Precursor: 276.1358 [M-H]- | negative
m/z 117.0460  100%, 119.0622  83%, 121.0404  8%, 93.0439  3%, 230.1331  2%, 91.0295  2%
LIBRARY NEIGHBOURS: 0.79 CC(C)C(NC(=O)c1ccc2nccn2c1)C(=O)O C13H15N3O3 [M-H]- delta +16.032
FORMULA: C14H19N3O3
FRAGMENTS: 121.0404 C6H5N2O-, 119.0622 C7H7N2-, 117.0460 C7H5N2-
GROUPS: carboxylic acid, amide, pyridine
SMILES: CC(C)CC(NC(=O)c1ccnc2c1CCN2)C(=O)O
NAME: (2R)-4-methyl-2-({1H,2H,3H-pyrrolo[2,3-b]pyridin-4-yl}formamido)pentanoic acid
INSTRUMENT: Bruker timsTOF Pro 2
COLLISION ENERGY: 60 eV
CCS: 170.6
